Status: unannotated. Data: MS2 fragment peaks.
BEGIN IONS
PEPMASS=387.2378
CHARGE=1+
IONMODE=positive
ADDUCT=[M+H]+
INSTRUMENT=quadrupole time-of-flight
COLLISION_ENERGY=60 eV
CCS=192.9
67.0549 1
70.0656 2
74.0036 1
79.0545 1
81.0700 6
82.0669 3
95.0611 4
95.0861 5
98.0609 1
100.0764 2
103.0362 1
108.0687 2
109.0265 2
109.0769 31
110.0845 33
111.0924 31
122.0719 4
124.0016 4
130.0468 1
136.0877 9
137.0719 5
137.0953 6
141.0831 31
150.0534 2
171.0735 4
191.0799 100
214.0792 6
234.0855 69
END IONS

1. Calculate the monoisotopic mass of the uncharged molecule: 386.2293
2. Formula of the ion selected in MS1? C19H30F3N4O+
3. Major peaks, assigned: 234.0855 C9H11F3N3O+; 214.0792 C9H10F2N3O+; 191.0799 C8H10F3N2+; 137.0953 C9H13O+; 137.0719 C7H9N2O+; 111.0924 C6H11N2+; 110.0845 C6H10N2+; 81.0700 C6H9+
4. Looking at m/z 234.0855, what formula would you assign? C9H11F3N3O+
5. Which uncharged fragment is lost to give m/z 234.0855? C10H19N
6. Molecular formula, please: C19H29F3N4O
7. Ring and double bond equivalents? 6
8. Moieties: urea; pyrrolidine; pyrazole; trifluoromethyl
9. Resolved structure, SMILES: Cc1nn(C)c(C)c1C(NC(=O)N1CCCC1CC1CCCC1)C(F)(F)F
